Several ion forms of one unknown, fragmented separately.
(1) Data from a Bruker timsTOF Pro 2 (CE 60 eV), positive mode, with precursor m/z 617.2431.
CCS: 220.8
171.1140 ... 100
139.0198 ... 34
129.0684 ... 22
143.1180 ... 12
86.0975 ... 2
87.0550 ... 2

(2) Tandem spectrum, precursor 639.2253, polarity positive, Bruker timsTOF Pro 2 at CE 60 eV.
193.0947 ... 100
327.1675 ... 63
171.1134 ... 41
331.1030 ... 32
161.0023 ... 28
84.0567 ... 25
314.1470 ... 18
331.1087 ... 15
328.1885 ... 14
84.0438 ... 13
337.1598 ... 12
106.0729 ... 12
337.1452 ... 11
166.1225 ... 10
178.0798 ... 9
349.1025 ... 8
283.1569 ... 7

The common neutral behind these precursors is 308.1179 from 617.2431 as [2M+H]+; 308.1180 from 639.2253 as [2M+Na]+.
Question: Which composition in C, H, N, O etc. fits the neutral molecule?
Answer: C15H17FN2O4
Question: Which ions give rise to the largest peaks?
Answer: from the [2M+H]+ precursor, 171.1140 C8H15N2O2+, 143.1180 C7H15N2O+
Question: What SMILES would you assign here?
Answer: CCCN(C(=O)c1c(O)cccc1F)C1CC(=O)N(C)C1=O
Question: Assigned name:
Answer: 2-fluoro-6-hydroxy-N-(1-methyl-2,5-dioxopyrrolidin-3-yl)-N-propylbenzamide
